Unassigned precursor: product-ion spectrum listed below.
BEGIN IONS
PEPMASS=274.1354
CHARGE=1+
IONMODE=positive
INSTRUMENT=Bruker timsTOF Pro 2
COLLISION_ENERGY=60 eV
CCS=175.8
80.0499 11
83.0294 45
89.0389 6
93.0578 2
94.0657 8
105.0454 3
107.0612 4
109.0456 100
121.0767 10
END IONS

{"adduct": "[M+H]+", "diagnostic_ions": "109.0456 = fluorobenzyl", "formula": "C15H16FN3O", "groups": "amide; benzene ring; pyrazole; aryl fluoride", "smiles": "Cn1cc(C2CC2C(=O)NCc2ccccc2F)cn1", "name": "N-[(2-fluorophenyl)methyl]-2-(1-methyl-1H-pyrazol-4-yl)cyclopropane-1-carboxamide"}
